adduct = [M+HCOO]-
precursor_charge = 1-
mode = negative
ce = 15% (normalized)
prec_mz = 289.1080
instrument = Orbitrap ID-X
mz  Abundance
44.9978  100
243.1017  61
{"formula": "C15H16O3", "class": "Stilbenes", "smiles": "COc1cc(O)cc(CCc2cccc(O)c2)c1", "name": "batatasin III", "main_family": "Orchidaceae"}
